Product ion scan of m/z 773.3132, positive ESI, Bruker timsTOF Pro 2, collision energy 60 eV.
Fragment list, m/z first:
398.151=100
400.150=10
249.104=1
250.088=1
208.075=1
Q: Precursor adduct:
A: [2M+Na]+
Q: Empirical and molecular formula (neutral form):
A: C19H25N3O3S
Q: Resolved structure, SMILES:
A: COc1cccc(-c2noc(CSCC(=O)NC3CCCCC3C)n2)c1
